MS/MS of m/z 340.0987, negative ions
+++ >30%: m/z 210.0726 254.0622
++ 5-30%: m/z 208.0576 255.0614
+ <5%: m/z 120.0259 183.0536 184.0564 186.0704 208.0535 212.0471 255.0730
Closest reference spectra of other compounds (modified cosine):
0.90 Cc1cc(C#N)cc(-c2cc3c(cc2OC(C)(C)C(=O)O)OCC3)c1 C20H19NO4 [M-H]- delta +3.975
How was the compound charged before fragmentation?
[M-H]-
Which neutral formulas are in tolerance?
C19H16FNO4 (-1.1 ppm), C11H20F5NO3S (-7.1 ppm), C12H25ClN3O2PS (-9.9 ppm); 74 CHNOPSFCl formulas within 10 ppm
Which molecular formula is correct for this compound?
C19H16FNO4
Ion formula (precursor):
C19H15FNO4-
Peak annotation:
254.0622 C15H9FNO2-, 210.0726 C14H9FN-, 208.0576 C14H7FN-
Compute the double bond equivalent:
12
Functional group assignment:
carboxylic acid, nitrile, benzene ring, aryl fluoride
Structural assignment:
c12cc(OC(C)(C)C(=O)O)c(-c3cc(F)cc(C#N)c3)cc1CCO2
Instrument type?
Bruker timsTOF Pro 2
Collision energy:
40 eV
CCS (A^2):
184.8
